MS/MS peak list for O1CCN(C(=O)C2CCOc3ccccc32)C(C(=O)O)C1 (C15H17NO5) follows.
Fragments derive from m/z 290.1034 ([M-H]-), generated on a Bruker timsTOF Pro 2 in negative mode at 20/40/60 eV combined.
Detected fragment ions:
133.0659(1000) <C9H9O->
177.0554(772) <C10H9O3->
130.0511(680) <C5H8NO3->
246.1127(245) <C14H16NO3->
290.1023(150) <C15H16NO5->
159.0818(31) <C11H11O->
159.0449(29) <C10H7O2->
CCS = 168.4
